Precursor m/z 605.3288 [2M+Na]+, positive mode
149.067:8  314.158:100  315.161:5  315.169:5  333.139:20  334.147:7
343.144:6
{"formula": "C14H21N5O2", "fragments": "314.158 C14H21N5NaO2+", "instrument": "Bruker timsTOF Pro 2", "collision_energy": "40 eV", "ccs": "247.8"}
